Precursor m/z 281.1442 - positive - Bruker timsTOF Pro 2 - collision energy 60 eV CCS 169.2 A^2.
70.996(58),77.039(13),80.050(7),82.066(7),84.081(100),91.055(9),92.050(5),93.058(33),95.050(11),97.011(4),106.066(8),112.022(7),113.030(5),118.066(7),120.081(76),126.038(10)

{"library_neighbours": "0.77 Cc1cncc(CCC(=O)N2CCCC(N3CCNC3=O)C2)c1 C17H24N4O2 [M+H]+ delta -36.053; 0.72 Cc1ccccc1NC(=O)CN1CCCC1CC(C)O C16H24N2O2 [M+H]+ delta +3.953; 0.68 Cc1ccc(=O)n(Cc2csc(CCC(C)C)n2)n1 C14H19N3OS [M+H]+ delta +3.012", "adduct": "[M+H]+", "candidate_formulas": "C14H26Cl2O (+3.0 ppm), C13H20N4OS (+4.1 ppm), C10H18F2N4O3 (+7.9 ppm), C12H24O5S (+8.8 ppm), C17H22ClF (-8.9 ppm); 19 CHNOPSFCl formulas within 10 ppm", "formula": "C13H20N4OS", "fragments": "120.081 C8H10N+; 95.050 C6H7O+; 93.058 C6H7N+; 84.081 C5H10N+; 77.039 C6H5+", "groups": "amide; secondary amine", "smiles": "C(NC(=O)C1(NCc2csnn2)CCCC1)C1CC1"}
